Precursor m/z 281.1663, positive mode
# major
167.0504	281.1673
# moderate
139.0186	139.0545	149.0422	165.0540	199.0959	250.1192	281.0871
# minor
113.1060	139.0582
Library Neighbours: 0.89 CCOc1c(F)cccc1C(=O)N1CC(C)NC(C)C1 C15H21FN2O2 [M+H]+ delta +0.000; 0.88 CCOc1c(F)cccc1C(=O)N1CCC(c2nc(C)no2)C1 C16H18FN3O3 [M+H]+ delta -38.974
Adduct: [M+H]+
Candidate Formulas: C15H21FN2O2 (+1.1 ppm), C8H21FN8S (-1.3 ppm), C13H20F4N2 (+9.9 ppm); 13 CHNOPSFCl formulas within 10 ppm
Formula: C15H21FN2O2
Fragments: 167.0504 C9H8FO2+; 149.0422 C9H6FO+; 139.0186 C7H4FO2+
Smiles: CCOc1c(F)cccc1C(=O)N1CCC(NC)CC1
Instrument: Bruker timsTOF Pro 2
Collision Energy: 20 eV
Ccs: 160.0
